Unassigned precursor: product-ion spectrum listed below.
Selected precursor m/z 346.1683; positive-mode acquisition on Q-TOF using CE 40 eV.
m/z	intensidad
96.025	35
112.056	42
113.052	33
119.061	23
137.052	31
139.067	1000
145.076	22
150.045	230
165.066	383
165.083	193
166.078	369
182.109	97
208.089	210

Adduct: [M+H]+. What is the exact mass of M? 345.1601. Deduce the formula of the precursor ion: C17H21FN5O2+. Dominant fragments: 208.089 C10H11FN3O+, 182.109 C9H13FN3+, 166.078 C8H9FN3+, 165.083 C9H10FN2+, 165.066 C8H9N2O2+, 139.067 C7H8FN2+, 113.052 C5H6FN2+, 96.025 C5H3FN+. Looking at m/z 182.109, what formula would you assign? C9H13FN3+. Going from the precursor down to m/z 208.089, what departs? C7H10N2O. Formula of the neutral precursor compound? C17H20FN5O2. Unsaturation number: 10. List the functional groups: methoxy; aniline nitrogen; urea; pyridine; piperazine; aryl fluoride. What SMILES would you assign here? COc1ncc(C)cc1NC(=O)N1CCN(c2ncccc2F)CC1. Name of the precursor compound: 4-(3-fluoropyridin-2-yl)-N-(2-methoxy-5-methylpyridin-3-yl)piperazine-1-carboxamide.
